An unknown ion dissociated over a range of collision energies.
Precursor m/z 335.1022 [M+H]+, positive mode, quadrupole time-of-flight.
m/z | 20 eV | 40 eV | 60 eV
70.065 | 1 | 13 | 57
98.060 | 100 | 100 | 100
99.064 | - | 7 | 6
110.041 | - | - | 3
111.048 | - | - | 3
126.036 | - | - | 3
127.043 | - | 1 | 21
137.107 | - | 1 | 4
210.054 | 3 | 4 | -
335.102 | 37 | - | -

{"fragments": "127.043 C6H6FNO+; 98.060 C5H8NO+; 70.065 C4H8N+", "formula": "C14H14F4N2O3", "smiles": "O=C1CCCC(C(=O)Nc2ccc(F)cc2OCC(F)(F)F)N1"}
